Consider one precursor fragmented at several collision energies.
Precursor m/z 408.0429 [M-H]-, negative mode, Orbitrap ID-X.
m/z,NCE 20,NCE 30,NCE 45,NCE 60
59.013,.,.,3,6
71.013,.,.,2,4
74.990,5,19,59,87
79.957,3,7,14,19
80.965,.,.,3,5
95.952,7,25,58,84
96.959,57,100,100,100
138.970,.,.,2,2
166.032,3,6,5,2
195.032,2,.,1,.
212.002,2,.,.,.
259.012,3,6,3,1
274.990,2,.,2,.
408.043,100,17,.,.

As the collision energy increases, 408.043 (C14H18NO9S2-) gives way to 96.959 (HO4S-) as the dominant ion.
Fragments	96.959 HO4S-, 95.952 O4S-, 79.957 O3S-, 74.990 C2H3OS-
Formula	C14H19NO9S2
Class	Organooxygen compounds
Np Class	Amino acids and Peptides > Amino acid glycosides > Glucosinolates
Smiles	O=S(=O)(O)ON=C(Cc1ccccc1)SC1OC(CO)C(O)C(O)C1O
Name	Glucotropaeolin
Reported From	Lepidium sativum, Lepidium meyenii, Vasconcellea chilensis, Vasconcellea cauliflora and others
